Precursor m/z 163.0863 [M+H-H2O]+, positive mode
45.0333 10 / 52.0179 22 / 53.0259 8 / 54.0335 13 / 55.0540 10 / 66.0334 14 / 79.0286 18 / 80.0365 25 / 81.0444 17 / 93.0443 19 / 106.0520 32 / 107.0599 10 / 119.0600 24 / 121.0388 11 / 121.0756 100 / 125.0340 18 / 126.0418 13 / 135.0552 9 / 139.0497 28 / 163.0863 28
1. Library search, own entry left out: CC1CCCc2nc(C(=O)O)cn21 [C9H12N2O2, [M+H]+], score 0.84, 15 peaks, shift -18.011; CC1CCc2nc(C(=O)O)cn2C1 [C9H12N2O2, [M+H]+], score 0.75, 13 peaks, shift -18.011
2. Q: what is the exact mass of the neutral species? 180.0899
3. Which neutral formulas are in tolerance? C9H12N2O2 (-1.6 ppm), C4H13ClN6 (+3.1 ppm)
4. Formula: C9H12N2O2
5. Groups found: carboxylic acid, imidazole
6. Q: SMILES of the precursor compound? CC1CCCc2ncc(C(=O)O)n21
7. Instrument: Orbitrap ID-X
8. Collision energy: 60% (normalized)
